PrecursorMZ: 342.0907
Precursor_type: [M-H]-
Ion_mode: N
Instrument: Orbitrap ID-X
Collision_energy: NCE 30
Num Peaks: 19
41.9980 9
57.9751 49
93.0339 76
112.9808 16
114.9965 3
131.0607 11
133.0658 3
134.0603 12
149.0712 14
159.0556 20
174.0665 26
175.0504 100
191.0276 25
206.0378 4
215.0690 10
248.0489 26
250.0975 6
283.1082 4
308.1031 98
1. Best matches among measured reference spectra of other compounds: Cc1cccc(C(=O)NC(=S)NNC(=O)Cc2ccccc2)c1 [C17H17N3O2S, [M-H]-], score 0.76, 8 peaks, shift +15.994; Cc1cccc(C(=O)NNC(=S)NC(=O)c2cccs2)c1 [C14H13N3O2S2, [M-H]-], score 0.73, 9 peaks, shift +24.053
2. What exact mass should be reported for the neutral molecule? 343.0991
3. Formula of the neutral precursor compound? C17H17N3O3S
4. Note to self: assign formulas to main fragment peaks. 248.0489 C11H10N3O2S-; 191.0276 C9H7N2OS-; 149.0712 C8H9N2O-; 134.0603 C8H8NO-; 131.0607 C8H7N2-; 112.9808 C3HN2OS-; 93.0339 C6H5O-; 57.9751 CNS-
5. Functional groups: amide; benzene ring
6. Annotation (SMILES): Cc1ccc(C(=O)NNC(=S)NC(=O)COc2ccccc2)cc1
